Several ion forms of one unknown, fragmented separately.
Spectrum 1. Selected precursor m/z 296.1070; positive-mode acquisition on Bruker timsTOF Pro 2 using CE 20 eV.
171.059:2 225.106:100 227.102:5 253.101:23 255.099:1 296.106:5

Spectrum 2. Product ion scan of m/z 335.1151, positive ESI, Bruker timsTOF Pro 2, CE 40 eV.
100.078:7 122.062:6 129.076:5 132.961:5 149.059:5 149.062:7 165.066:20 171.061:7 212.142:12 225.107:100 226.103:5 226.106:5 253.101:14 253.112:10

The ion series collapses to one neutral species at 312.1263 from 296.1070 as [M+H-NH3]+; 312.1259 from 335.1151 as [M+Na]+.
Question: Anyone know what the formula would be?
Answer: C13H20N4O3S
Question: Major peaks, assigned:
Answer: from the [M+H-NH3]+ precursor, 253.101 C12H17N2O2S+; 225.106 C11H17N2OS+
Question: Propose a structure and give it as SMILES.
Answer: CCCc1cc(O)nc(SC(C(=O)NC(N)=O)C(C)C)n1
